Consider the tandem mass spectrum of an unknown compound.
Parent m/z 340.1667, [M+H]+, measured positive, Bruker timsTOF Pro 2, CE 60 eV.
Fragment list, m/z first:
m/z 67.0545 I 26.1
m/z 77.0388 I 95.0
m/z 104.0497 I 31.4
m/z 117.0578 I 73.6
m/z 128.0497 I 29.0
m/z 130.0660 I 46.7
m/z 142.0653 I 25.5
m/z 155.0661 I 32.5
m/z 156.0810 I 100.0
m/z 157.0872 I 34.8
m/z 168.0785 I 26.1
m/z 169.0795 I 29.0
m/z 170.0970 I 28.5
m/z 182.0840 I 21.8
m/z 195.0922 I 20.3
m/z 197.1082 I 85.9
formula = C19H21N3O3
smiles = O=C1CCC(C(=O)OCc2nn(-c3ccccc3)c3c2CCC3)CN1
name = {1-phenyl-1H,4H,5H,6H-cyclopenta[c]pyrazol-3-yl}methyl 6-oxopiperidine-3-carboxylate
